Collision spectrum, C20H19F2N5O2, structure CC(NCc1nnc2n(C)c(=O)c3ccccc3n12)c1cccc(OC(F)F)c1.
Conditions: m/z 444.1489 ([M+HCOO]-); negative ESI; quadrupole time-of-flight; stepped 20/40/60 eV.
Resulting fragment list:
<peaks>
84.044(9)
129.045(53)
130.066(12) [C9H8N-]
157.040(12)
159.069(26)
185.047(100) [C9H5N4O-]
243.151(29)
306.074(8)
327.122(13)
329.117(32)
341.132(8)
341.139(32)
444.151(34)
</peaks>
Ion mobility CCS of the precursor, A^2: 195.3
